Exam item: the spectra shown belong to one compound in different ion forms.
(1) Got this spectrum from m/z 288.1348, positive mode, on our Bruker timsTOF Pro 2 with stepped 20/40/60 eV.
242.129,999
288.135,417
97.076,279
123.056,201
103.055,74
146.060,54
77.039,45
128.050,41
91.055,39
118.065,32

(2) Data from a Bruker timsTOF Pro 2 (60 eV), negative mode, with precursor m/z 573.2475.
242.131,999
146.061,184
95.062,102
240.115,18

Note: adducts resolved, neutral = 287.1275 from 288.1348 as [M+H]+, 287.1274 from 573.2475 as [2M-H]-.
formula: C15H17N3O3
fragments: from the [M+H]+ precursor, 242.129 C14H16N3O+, 146.060 C9H8NO+, 123.056 C6H7N2O+, 103.055 C8H7+, 97.076 C5H9N2+
smiles: Cc1cc(C(=O)Nc2cccc(C(C)C(=O)O)c2)n(C)n1
name: 2-[3-(1,3-dimethyl-1H-pyrazole-5-amido)phenyl]propanoic acid
